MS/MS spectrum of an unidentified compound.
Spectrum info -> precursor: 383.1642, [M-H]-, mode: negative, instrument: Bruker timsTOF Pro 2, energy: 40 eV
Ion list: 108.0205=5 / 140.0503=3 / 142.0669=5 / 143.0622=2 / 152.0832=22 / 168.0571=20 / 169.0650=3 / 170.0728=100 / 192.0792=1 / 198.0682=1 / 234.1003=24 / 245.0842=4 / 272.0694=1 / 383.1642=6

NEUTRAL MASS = 384.1710
PRECURSOR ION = C19H20FN6O2-
FRAGMENTS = 170.0728 C10H8N3-, 168.0571 C10H6N3-, 152.0832 C7H10N3O-
FORMULA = C19H21FN6O2
RDBE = 12
GROUPS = amide; benzene ring; pyrazole; aryl fluoride
SMILES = O=C(Cn1nc2n(c1=O)CCCCC2)Nc1ccnn1Cc1ccccc1F
